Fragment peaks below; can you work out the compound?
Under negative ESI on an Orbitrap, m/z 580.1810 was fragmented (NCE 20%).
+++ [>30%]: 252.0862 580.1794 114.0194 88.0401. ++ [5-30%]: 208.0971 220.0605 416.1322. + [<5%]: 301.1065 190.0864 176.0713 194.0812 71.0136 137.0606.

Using [M-H]-, the arithmetic 580.1810 + 1.0073 gives 581.1883 Da for M.
Formula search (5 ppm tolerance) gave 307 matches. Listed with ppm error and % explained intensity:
C23H28FN7O10 +0.2 ppm, 100%
C25H31F4NO10 -0.2 ppm, 100%
C30H31NO11 -2.5 ppm, 100%
Equal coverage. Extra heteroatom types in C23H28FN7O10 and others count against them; C30H31NO11 stands (-2.5 ppm, RDBE 16).
Given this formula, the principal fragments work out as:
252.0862 C12H14NO5-, loss of C18H16O6
220.0605 C11H10NO4-, loss of C19H20O7
208.0971 C11H14NO3-, loss of C19H16O8
114.0194 C4H4NO3-, loss of C26H26O8
88.0401 C3H6NO2-, loss of C27H24O9
Verdict: Amidepsine E, formula C30H31NO11, SMILES c1c(OC(=O)c2c(C)cc(OC(=O)c3c(C)cc(OC)cc3OC)cc2OC)cc(O)c(C(=O)NC(C)C(=O)O)c1C.
